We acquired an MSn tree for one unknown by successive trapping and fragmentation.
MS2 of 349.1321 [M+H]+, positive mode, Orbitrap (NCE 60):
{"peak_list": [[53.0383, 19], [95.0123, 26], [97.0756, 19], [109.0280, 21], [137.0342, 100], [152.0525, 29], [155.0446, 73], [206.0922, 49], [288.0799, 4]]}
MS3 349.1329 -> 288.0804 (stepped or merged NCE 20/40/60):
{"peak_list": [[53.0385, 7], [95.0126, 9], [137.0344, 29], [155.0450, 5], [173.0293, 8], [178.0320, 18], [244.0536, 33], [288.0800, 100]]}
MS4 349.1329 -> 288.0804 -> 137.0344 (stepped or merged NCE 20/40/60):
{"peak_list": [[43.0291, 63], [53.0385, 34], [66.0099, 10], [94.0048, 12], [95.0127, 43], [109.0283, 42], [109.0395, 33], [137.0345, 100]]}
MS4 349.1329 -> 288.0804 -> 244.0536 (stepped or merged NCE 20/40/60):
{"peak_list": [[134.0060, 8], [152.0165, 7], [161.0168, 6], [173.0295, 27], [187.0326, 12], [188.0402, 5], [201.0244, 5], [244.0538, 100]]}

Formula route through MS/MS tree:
C16H21N4O3S+ -(C2H7NO)-> C14H14N3O2S+ -(C8H9NS)-> C6H5N2O2+
{"formula": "C16H20N4O3S", "smiles": "C1CN(CC(O)c2cccs2)CCN1C(=O)c1ccc(=O)n(C)n1"}
